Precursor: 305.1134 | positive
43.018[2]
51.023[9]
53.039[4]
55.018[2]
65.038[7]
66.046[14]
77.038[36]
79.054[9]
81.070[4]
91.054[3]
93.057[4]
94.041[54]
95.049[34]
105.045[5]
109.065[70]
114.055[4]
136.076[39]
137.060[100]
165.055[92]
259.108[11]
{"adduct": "[M+H]+", "candidate_formulas": "C15H16N2O5 (+0.7 ppm), C8H13F5N6O (-3.2 ppm), C13H21O6P (-4.8 ppm); 26 CHNOPSFCl formulas within 5 ppm", "formula": "C15H16N2O5", "precursor_ion": "C15H17N2O5+", "fragments": "165.055 C9H9O3+, 137.060 C8H9O2+, 136.076 C8H10NO+, 109.065 C7H9O+, 94.041 C6H6O+", "smiles": "O(C)c1ccc(C(NC(=O)Cc2cc(C)on2)C(=O)O)cc1", "instrument": "Orbitrap ID-X, MSn scans merged into one pseudo-MS2", "collision_energy": "stepped or merged NCE 15/20/40/60"}
